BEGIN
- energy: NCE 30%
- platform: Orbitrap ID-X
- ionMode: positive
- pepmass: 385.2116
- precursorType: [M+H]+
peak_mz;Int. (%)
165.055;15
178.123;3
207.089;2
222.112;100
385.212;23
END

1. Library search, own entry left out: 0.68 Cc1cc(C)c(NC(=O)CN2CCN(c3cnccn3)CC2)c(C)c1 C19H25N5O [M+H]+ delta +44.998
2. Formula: C22H28N2O4
3. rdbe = 10
4. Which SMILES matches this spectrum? COc1cccc(C(=O)NCCCN2CCOC(c3ccccc3)C2)c1OC
